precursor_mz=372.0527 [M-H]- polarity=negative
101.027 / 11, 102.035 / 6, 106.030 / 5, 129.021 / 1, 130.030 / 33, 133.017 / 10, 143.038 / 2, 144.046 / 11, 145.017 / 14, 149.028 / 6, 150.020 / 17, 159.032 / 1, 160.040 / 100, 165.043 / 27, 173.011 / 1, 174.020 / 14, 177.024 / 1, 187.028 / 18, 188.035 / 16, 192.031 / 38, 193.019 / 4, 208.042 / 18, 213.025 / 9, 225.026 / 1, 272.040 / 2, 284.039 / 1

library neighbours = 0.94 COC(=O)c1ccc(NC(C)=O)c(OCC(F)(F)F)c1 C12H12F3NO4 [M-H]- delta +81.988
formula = C16H14F3NO4S
smiles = COC(=O)c1ccc(NC(=O)Cc2ccsc2)c(OCC(F)(F)F)c1
instrument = Bruker timsTOF Pro 2
collision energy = 40 eV
ccs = 183.3
